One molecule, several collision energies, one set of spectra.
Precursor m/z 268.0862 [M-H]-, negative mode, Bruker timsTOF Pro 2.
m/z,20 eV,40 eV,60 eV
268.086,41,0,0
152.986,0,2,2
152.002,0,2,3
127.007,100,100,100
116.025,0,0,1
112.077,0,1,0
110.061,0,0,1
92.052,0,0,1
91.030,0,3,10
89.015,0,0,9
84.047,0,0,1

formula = C12H16ClN3O2
smiles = CC1(CO)CCCN1C(=O)Nc1cncc(Cl)c1
name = N-(5-chloropyridin-3-yl)-2-(hydroxymethyl)-2-methylpyrrolidine-1-carboxamide
